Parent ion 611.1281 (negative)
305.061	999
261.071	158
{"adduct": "[2M-H]-", "formula": "C14H14N2O4S", "rdbe": "9", "instrument": "Bruker timsTOF Pro 2", "collision_energy": "20 eV", "ccs": "235.9"}
